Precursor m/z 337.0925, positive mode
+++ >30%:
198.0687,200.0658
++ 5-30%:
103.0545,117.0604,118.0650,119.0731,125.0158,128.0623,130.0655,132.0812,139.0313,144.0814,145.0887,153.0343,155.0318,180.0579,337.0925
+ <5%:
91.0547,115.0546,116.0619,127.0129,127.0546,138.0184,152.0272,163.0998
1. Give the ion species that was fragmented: [M+H]+
2. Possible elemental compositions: C14H16ClF3N2O2 (0.0 ppm), C8H22FN4O3PS2 (-0.8 ppm), C11H23Cl2FN2O2S (+3.2 ppm); 95 CHNOPSFCl formulas within 10 ppm
3. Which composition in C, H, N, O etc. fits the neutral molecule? C14H16ClF3N2O2
4. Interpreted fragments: 145.0887 C10H11N+; 130.0655 C9H8N+; 119.0731 C8H9N+; 118.0650 C8H8N+; 103.0545 C8H7+
5. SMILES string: CC(NC(=O)N1CCOC(c2ccc(Cl)cc2)C1)C(F)(F)F
6. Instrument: Bruker timsTOF Pro 2
7. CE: stepped 20/40/60 eV
8. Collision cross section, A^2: 173.2
